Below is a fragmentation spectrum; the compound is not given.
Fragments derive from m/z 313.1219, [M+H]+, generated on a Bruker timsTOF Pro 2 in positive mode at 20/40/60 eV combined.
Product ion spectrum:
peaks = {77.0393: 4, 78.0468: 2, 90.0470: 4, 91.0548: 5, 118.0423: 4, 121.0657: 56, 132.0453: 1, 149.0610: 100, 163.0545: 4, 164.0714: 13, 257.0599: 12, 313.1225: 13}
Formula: C14H20N2O4S
Smiles: COC(=O)c1ccc(CNS(=O)(=O)N2CCCC2C)cc1
Name: methyl 4-({[(2-methylpyrrolidin-1-yl)sulfonyl]amino}methyl)benzoate
